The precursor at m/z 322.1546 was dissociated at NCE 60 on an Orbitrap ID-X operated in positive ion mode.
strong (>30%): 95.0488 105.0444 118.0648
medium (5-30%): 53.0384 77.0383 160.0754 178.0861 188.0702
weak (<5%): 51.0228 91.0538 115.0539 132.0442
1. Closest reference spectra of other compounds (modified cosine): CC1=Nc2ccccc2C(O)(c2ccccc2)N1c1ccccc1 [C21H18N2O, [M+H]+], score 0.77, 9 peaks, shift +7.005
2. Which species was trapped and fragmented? [M+H]+
3. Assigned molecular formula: C19H19N3O2
4. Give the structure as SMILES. c1ccc(N2CCCC2=O)cc1C(=O)NN=C(C)c1ccccc1
